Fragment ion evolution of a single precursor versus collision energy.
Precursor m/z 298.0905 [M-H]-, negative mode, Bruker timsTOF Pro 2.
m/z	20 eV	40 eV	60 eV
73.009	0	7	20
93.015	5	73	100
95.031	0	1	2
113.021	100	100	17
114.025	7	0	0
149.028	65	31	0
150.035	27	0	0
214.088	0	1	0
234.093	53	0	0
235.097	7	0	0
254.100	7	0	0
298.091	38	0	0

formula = C14H15F2NO4
smiles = O=C(O)CN(C(=O)c1cc(F)ccc1F)C1CCOCC1
